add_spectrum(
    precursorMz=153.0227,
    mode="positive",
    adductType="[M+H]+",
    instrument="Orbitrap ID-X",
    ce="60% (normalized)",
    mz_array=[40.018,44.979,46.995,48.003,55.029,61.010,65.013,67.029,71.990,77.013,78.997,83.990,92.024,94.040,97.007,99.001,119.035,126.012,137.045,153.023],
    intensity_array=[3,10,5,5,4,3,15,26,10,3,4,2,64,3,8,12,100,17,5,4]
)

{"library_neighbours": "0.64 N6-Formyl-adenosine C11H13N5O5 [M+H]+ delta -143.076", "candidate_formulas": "C4H6ClFN2O (+1.0 ppm), C5H4N4S (-1.6 ppm), C3H6FN2O2P (+2.2 ppm), C6H10Cl2 (-3.5 ppm)", "formula": "C5H4N4S", "neutral_losses": "H2S (hydrogen sulfide) to 119.035", "smiles": "Sc1ncnc2nc[nH]c12", "name": "mercaptopurine"}
